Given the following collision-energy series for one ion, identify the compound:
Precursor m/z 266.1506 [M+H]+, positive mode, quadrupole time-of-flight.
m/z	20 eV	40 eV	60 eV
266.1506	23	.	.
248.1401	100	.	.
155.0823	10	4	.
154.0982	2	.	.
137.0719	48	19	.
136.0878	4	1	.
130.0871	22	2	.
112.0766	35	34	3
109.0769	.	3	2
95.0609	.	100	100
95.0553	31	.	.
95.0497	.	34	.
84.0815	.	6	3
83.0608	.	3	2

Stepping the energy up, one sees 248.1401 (C13H18N3O2+) lose its lead to 95.0609 (C5H7N2+).
Annotate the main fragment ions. 248.1401 C13H18N3O2+, 137.0719 C7H9N2O+, 130.0871 C6H12NO2+, 112.0766 C6H10NO+, 95.0609 C5H7N2+, 95.0497 C6H7O+
Which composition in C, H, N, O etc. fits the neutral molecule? C13H19N3O3
What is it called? rac-(1R,2S)-2-[3-(1-methyl-1H-pyrazol-4-yl)propanamido]cyclopentane-1-carboxylic acid
Structure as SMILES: Cn1cc(CCC(=O)NC2CCCC2C(=O)O)cn1
